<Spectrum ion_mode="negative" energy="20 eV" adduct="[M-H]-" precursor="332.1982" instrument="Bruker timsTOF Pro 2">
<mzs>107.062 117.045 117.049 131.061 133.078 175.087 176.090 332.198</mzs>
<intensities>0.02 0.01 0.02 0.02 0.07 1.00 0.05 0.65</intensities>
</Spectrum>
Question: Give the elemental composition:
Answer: C18H27N3O3
Question: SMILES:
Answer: CCCCN(CCO)CC(=O)N1c2ccccc2NC(=O)CC1C
